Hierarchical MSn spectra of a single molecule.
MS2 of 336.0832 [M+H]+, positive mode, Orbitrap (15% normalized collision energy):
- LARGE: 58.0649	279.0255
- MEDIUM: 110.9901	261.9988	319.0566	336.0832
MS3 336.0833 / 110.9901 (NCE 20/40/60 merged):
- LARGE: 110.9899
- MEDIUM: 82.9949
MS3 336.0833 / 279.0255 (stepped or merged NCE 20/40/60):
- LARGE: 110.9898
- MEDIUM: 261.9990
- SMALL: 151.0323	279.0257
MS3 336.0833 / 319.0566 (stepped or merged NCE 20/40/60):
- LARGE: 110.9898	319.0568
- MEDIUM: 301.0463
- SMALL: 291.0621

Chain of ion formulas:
C15H18N3O2S2+, minus C10H15N3OS gives C5H3OS+
C15H18N3O2S2+, minus C3H7N gives C12H11N2O2S2+
C15H18N3O2S2+, minus H3N gives C15H15N2O2S2+
Q: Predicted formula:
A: C15H17N3O2S2
Q: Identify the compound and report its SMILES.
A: CCN1CCc2c(sc(NC(=O)c3cccs3)c2C(N)=O)C1
